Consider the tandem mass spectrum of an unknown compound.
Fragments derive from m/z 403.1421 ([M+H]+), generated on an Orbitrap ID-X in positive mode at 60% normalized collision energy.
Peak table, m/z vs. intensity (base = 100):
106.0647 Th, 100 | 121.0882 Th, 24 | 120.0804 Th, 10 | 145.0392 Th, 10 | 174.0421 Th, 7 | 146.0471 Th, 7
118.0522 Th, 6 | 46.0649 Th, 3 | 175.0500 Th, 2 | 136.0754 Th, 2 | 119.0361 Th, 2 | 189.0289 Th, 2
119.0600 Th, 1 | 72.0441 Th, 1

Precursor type [M+H]+; M(neutral) = 403.1421 - 1.0073 = 402.1348 Da.
Elemental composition C19H22N4O4S (-3.4 ppm, RDBE 11), picked from 77 formulas within 5 ppm.
Major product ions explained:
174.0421 C9H6N2O2+, loss of C10H17N2O2S
146.0471 C8H6N2O+, loss of C11H17N2O3S
121.0882 C8H11N+, loss of C11H12N3O4S
120.0804 C8H10N+, loss of C11H13N3O4S
118.0522 C7H6N2+, loss of C12H17N2O4S
106.0647 C7H8N+, loss of C12H15N3O4S
46.0649 C2H8N+, loss of C17H15N3O4S
Putative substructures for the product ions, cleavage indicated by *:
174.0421 *C(=O)c1cn[nH]c1-c1cc(*)c(C)o1
146.0471 *c1cn[nH]c1-c1cc(*)c(C)o1
121.0882 *N(CC)c1ccccc1
120.0804 *N(CC)c1ccccc1
The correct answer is 5-{4-[ETHYL(PHENYL)SULFAMOYL]-5-METHYLFURAN-2-YL}-N,N-DIMETHYL-1H-PYRAZOLE-4-CARBOXAMIDE, C19H22N4O4S, SMILES CCN(c1ccccc1)S(=O)(=O)c1cc(-c2[nH]ncc2C(=O)N(C)C)oc1C.
